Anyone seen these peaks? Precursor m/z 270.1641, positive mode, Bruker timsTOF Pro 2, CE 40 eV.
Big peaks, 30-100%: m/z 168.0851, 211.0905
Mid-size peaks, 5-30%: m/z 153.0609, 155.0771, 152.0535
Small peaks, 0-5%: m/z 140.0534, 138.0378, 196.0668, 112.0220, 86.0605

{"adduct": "[M+H]+", "formula": "C13H23N3OS", "precursor_ion": "C13H24N3OS+", "fragments": "211.0905 C10H15N2OS+; 168.0851 C9H14NS+; 155.0771 C8H13NS+; 153.0609 C8H11NS+; 152.0535 C8H10NS+", "groups": "urea; thiazole", "smiles": "CCN(C)C(=O)NCCc1nc(C(C)(C)C)cs1"}
